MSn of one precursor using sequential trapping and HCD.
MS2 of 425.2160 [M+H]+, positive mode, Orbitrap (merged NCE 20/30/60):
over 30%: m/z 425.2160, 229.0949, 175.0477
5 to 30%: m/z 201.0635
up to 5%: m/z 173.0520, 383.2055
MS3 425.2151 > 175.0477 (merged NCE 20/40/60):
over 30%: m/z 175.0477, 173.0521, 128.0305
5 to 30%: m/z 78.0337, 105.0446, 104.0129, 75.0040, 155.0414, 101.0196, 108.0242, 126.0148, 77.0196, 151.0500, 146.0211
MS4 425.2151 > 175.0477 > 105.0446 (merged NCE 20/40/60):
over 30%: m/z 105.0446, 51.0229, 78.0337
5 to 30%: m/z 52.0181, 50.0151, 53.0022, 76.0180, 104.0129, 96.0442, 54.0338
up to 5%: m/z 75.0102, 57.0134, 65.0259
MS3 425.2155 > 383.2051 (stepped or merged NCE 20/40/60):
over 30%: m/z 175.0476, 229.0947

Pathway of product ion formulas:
C21H28F3N4O2+ -(C14H22N2O2)-> C7H6F3N2+ -(CHF3)-> C6H5N2+
C21H28F3N4O2+ -(C2H2O)-> C19H26F3N4O+
Elemental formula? C21H27F3N4O2. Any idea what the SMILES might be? CC(=O)N1CCN(CC#CCOC2CCN(c3cccc(C(F)(F)F)n3)CC2)CC1.
